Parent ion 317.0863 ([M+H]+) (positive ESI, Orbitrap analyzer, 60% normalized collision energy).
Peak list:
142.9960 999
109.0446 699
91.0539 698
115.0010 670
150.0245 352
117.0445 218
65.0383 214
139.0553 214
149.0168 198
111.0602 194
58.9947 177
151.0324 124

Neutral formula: C15H13FN4OS. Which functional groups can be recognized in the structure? thioether, benzene ring, aryl fluoride. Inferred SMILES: c1cccc(F)c1OCCSc1nnnn1-c1ccccc1.
